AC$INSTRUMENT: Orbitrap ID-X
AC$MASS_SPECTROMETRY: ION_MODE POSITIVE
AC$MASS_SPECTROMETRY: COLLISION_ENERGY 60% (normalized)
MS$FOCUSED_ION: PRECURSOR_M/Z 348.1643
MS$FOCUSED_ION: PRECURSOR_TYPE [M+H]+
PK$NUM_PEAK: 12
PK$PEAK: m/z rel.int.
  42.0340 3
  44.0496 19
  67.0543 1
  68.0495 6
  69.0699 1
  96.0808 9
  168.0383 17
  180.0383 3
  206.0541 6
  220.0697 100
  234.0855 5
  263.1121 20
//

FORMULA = C14H20F3N5O2
SMILES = n1(C)c(C(F)(F)F)nn(C2CCN(CC(=O)NC3CC3)CC2)c1=O
